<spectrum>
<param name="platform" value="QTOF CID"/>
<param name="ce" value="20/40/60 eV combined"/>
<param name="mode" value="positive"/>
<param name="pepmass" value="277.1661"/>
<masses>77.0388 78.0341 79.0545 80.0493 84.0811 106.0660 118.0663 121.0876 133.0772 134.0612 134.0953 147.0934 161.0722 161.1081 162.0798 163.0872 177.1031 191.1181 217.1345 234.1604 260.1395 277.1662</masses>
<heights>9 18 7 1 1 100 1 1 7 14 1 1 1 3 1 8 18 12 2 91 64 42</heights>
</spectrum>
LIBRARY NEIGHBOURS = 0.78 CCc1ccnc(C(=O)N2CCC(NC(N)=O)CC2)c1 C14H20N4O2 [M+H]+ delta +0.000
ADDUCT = [M+H]+
CANDIDATE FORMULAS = C14H20N4O2 (+0.7 ppm), C9H20F4N4O (+5.4 ppm), C12H19F3N4 (+9.6 ppm); 9 CHNOPSFCl formulas within 10 ppm
FORMULA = C14H20N4O2
FRAGMENTS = 260.1395 C14H18N3O2+, 234.1604 C13H20N3O+, 177.1031 C10H13N2O+, 106.0660 C7H8N+, 78.0341 C5H4N+
NEUTRAL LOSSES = H3N (ammonia) to 260.1395, CHNO (isocyanic acid) to 234.1604
SMILES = CCc1cccnc1C(=O)N1CCCN(C(N)=O)CC1
